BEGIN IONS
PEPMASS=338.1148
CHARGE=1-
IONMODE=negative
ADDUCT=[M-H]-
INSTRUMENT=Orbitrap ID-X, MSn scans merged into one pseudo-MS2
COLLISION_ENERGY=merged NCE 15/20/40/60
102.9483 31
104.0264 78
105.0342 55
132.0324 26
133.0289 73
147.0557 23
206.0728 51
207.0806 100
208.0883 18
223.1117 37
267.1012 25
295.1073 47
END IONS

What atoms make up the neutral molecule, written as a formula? C18H17N3O4. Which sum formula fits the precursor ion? C18H16N3O4-. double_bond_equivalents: 12. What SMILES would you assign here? c1cc(OC)ccc1C(CC1OC(=O)c2ccccc21)=NNC(N)=O.
